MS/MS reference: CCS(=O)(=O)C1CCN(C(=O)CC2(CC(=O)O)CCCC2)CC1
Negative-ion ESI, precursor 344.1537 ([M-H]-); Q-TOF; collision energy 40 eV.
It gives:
mz,intensity,formula
344.155,86,C16H26NO5S-
250.146,92,C14H20NO3-
190.053,34,C7H12NO3S-
167.072,56,C9H11O3-
166.123,31,C10H16NO-
148.043,32,C5H10NO2S-
123.081,375,C8H11O-
93.002,999,C2H5O2S-
63.963,125,O2S-
